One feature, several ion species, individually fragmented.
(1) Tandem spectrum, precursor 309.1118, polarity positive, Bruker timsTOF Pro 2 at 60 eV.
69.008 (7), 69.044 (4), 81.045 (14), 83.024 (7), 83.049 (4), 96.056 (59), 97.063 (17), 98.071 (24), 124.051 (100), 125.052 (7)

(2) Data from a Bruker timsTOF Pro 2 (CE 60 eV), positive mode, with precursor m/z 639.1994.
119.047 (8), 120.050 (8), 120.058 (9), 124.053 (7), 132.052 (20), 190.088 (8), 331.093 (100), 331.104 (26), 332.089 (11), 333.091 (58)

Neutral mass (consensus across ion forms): 308.1045 from 309.1118 as [M+H]+, 308.1051 from 639.1994 as [2M+Na]+
Q: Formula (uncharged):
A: C14H17ClN4O2
Q: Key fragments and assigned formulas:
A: from the [M+H]+ precursor, 124.051 C5H6N3O+, 98.071 C4H8N3+, 96.056 C4H6N3+, 81.045 C4H5N2+, 69.008 C2HN2O+
Q: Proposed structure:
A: CC(CNC(=O)Nc1ccn(C)n1)Oc1ccc(Cl)cc1
